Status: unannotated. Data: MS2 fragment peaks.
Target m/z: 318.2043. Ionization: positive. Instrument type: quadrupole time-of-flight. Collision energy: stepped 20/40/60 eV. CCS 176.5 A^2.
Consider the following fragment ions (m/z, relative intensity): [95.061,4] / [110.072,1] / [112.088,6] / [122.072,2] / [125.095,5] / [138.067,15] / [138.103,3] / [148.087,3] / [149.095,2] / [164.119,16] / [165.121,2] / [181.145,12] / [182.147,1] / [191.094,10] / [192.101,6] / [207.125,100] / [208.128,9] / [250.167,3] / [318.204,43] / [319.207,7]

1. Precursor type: [M+H]+
2. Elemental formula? C15H23N7O
3. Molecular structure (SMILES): CC(C)c1nc2n(n1)CC(NC(=O)NCCn1cccn1)CC2
